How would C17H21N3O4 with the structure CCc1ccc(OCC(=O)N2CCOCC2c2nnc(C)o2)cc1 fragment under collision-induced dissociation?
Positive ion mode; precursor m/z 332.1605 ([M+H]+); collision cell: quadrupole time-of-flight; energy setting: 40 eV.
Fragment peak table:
```
135.081 -> I=100
105.070 -> I=56
127.063 -> I=25
107.086 -> I=24
79.055 -> I=19
98.060 -> I=14
86.061 -> I=11
103.054 -> I=8
91.055 -> I=8
107.049 -> I=7
77.039 -> I=7
133.076 -> I=6
99.068 -> I=5
93.034 -> I=3
85.052 -> I=3
248.129 -> I=2
220.134 -> I=2
```
